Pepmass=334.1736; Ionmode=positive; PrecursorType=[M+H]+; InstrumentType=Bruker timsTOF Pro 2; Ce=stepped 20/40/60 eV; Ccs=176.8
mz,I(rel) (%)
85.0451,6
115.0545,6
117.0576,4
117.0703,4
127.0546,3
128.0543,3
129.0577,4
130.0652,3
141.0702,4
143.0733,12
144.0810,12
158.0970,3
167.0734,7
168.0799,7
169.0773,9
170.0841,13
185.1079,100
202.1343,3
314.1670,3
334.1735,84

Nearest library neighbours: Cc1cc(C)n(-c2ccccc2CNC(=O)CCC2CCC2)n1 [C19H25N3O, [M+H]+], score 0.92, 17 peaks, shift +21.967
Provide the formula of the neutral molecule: C18H21F2N3O
Which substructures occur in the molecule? amide, benzene ring, pyrazole
Candidate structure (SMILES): Cc1cc(C)n(-c2ccccc2CNC(=O)C2CCC(F)(F)C2)n1
